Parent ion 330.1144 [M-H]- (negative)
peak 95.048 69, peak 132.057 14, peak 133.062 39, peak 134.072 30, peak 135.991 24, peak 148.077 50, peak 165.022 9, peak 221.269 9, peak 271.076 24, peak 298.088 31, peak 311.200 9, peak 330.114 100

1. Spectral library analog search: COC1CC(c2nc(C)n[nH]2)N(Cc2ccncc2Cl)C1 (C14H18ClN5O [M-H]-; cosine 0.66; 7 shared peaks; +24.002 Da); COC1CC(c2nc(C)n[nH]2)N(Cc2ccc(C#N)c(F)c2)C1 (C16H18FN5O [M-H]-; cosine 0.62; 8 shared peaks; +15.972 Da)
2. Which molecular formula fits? C16H18ClN5O
3. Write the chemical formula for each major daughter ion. 298.088 C15H13ClN5-; 271.076 C14H12ClN4-; 134.072 C7H8N3-
4. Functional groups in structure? methoxy, tertiary amine, nitrile, benzene ring, pyrrolidine, aryl chloride
5. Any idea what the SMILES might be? COC1CC(c2nc(C)n[nH]2)N(Cc2ccc(Cl)cc2C#N)C1
6. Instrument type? Bruker timsTOF Pro 2
7. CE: 20/40/60 eV combined
8. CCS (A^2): 187.5
